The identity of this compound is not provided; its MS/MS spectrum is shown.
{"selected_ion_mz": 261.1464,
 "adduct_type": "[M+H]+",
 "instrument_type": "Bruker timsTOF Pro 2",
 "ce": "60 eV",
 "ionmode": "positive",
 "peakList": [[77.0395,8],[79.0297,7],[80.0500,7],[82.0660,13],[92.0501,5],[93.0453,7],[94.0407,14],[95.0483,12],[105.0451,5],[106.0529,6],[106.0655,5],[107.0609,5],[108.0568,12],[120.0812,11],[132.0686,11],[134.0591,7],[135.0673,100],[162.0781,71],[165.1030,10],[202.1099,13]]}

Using [M+H]+, the arithmetic 261.1464 - 1.0073 gives 260.1391 Da for M.
The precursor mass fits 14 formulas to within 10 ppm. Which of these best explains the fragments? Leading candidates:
C12H16N6O +2.2 ppm, 100%
C9H17FN6O2 -2.2 ppm, 44%
C10H21N4O2P -4.2 ppm, 44%
C12H16N6O is favoured by the fragmentation data (+2.2 ppm; RDBE 8).
Proposed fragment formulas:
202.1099 C10H12N5+, loss of C2H5NO
162.0781 C7H8N5+, loss of C5H9NO
135.0673 C6H7N4+, loss of C6H10N2O
95.0483 C6H7O+, loss of C6H10N6
82.0660 C5H8N+, loss of C7H9N5O
80.0500 C5H6N+, loss of C7H11N5O
77.0395 C6H5+, loss of C6H12N6O
Structural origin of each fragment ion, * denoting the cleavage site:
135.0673 *c1ccc2nc(C)nn2n1
82.0660 *C1CN(*)CC1C
80.0500 *C1CN(*)CC1C
Everything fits Cc1nc2ccc(N3CC(C)C(C(N)=O)C3)nn2n1, a C12H16N6O molecule.
Isomers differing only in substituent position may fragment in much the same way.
